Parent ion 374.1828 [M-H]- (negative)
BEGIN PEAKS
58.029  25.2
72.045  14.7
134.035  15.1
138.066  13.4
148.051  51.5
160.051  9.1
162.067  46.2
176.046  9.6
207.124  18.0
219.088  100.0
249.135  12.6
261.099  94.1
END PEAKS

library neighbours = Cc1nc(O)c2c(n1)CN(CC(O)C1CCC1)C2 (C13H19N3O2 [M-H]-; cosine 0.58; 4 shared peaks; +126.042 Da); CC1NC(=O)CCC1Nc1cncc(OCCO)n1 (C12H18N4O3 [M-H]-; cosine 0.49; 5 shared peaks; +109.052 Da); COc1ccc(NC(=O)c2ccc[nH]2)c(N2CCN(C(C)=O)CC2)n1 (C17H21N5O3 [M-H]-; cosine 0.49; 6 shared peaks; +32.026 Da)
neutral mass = 375.1907
formula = C18H25N5O4
fragments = 261.099 C12H13N4O3-, 219.088 C10H11N4O2-, 207.124 C10H15N4O-, 162.067 C8H8N3O-, 148.051 C7H6N3O-, 134.035 C6H4N3O-, 72.045 C3H6NO-, 58.029 C2H4NO-
smiles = COc1ccc(NC(=O)C2CCNC(=O)C2)c(N2CCN(C(C)=O)CC2)n1
instrument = Orbitrap ID-X
collision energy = NCE 45%
